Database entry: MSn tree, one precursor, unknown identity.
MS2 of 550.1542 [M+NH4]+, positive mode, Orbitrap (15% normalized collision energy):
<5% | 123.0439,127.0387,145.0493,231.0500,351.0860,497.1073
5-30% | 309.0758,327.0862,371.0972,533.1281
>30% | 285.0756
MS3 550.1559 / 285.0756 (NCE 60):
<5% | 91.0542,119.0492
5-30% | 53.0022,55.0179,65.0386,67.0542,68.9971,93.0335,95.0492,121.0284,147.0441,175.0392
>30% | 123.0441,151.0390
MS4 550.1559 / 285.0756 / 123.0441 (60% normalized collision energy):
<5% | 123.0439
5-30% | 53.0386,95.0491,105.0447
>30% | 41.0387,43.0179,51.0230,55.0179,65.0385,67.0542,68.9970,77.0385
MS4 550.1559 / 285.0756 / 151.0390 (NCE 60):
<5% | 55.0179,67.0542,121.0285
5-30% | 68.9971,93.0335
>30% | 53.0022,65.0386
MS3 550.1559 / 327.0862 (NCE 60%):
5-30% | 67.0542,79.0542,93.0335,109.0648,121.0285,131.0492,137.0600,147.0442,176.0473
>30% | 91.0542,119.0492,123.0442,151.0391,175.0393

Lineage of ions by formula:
C25H28NO13+, minus C9H15NO8 gives C16H13O5+, minus C9H6O3 gives C7H7O2+
C25H28NO13+, minus C9H15NO8 gives C16H13O5+, minus C8H6O2 gives C8H7O3+
C25H28NO13+, minus C7H13NO7 gives C18H15O6+
formula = C25H24O13
class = Phenylpropanoids and polyketides > Isoflavonoids > Furanoisoflavonoids
smiles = O=C(O)CC(=O)OCC1OC(Oc2ccc3c(c2)OCC2c4cc5c(cc4OC32)OCO5)C(O)C(O)C1O
